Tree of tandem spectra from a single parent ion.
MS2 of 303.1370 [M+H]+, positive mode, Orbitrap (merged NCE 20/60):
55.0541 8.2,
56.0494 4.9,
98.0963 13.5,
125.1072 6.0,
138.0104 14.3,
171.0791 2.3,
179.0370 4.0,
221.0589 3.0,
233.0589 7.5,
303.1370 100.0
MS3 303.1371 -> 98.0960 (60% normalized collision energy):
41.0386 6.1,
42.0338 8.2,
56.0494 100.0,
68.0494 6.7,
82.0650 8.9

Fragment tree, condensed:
C16H20ClN4+ -(C10H8ClN3)-> C6H12N+
Formula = C16H19ClN4
Smiles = Cc1nnc(-c2cccc(Cl)c2)nc1N1CCC(C)CC1
Name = 3-(3-chlorophenyl)-6-methyl-5-(4-methylpiperidin-1-yl)-1,2,4-triazine
